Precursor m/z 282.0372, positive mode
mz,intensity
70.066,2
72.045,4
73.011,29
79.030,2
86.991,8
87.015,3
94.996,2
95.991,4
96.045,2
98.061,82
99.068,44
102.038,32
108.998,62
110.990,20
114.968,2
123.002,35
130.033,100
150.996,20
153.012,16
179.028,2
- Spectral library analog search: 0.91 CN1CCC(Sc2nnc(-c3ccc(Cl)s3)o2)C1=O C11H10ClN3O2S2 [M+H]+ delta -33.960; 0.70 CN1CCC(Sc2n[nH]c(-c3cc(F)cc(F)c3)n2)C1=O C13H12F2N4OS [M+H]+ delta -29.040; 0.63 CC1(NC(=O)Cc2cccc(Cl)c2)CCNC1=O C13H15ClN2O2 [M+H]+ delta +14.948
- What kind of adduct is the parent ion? [M+H]+
- exact_mass_neutral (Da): 281.0293
- Possible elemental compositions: C11H11N3O2S2 (+2.3 ppm), C6H6F3N7OS (-2.6 ppm), C7H7F3N5O2P (+3.5 ppm); 48 CHNOPSFCl formulas within 10 ppm
- Deduce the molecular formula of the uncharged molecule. C11H11N3O2S2
- Identify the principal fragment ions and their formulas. 150.996 C6H3N2OS+; 130.033 C5H8NOS+; 123.002 C5H3N2S+; 110.990 C5H3OS+; 102.038 C4H8NS+; 99.068 C5H9NO+; 98.061 C5H8NO+; 73.011 C3H5S+
- Any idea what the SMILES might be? CN1CCC(Sc2nnc(-c3cccs3)o2)C1=O
- Instrument: Bruker timsTOF Pro 2
- Which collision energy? 40 eV
- Collision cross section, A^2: 159.3
